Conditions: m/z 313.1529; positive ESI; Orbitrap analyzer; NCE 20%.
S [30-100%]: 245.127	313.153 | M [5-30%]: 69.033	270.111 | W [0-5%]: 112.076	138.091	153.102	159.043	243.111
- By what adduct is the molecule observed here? [M+H]+
- what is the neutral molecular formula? C16H19F3N2O
- Assigned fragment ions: 270.111 C14H15F3NO+, 245.127 C12H16F3N2+, 69.033 C4H5O+
- Sum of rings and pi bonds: 7
- Assigned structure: C1(C(=O)N2CCN(Cc3ccc(C(F)(F)F)cc3)CC2)CC1
- Which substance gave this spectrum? 1-cyclopropanecarbonyl-4-{[4-(trifluoromethyl)phenyl]methyl}piperazine
